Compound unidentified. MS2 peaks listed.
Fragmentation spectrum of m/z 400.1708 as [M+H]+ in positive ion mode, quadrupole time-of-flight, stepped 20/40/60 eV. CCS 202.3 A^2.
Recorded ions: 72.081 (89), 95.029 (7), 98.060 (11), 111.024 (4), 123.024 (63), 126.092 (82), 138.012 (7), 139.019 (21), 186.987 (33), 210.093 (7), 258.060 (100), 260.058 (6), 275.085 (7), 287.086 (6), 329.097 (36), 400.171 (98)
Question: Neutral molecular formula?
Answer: C18H26FN3O4S
Question: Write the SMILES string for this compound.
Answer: CCN(CC)S(=O)(=O)c1ccc(F)c(C(=O)NCCC(=O)N2CCCC2)c1
